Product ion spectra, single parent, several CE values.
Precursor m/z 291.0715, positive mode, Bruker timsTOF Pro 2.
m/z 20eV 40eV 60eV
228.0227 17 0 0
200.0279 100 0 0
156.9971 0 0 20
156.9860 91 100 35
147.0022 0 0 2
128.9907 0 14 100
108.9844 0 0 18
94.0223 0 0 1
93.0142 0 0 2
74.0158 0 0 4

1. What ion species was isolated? [M+H]+
2. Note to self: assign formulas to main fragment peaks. 228.0227 C10H8ClFNO2+, 128.9907 C6H3ClF+, 108.9844 C6H2Cl+
3. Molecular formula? C12H13ClF2N2O2
4. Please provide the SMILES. CC(NC(=O)c1ccc(F)c(Cl)c1)C(=O)NCCF
